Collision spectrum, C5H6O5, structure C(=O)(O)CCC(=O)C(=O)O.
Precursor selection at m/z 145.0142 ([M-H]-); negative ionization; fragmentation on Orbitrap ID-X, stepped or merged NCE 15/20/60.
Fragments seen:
57.0340[19][C3H5O-] 73.0289[3][C3H5O2-] 101.0238[100][C4H5O3-] 145.0134[27]
